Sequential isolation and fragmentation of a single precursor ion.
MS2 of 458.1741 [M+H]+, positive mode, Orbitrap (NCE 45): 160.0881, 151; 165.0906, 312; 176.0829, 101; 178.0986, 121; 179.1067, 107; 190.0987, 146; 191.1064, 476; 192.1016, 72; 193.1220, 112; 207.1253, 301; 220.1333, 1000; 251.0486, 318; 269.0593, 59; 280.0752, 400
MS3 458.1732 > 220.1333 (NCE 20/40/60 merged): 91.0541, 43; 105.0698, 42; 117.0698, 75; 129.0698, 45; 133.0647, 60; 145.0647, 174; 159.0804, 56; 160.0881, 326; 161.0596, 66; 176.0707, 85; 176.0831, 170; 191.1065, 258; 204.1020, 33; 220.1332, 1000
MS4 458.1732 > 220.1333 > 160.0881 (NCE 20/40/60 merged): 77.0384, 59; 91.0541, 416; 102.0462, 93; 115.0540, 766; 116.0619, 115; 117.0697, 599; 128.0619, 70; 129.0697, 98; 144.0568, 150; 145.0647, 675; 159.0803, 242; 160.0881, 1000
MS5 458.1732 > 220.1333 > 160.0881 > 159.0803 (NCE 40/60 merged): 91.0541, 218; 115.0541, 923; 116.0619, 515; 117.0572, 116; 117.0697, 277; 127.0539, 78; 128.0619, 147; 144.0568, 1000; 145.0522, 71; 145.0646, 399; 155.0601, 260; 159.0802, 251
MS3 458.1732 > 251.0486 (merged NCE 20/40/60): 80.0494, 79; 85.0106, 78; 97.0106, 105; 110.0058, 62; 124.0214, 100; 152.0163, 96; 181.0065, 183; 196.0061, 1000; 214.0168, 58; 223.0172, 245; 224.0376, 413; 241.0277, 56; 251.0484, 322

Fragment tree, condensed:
C23H28N3O5S+ -(C10H10N2O3S)-> C13H18NO2+ -(C2H6NO)-> C11H12O+ -(H)-> C11H11O+
C23H28N3O5S+ -(C12H17NO2)-> C11H11N2O3S+
FORMULA: C23H27N3O5S
SMILES: CCOC(=O)c1sc2nc(CN3CCc4cc(OC)c(OC)cc4C3C)[nH]c(=O)c2c1C
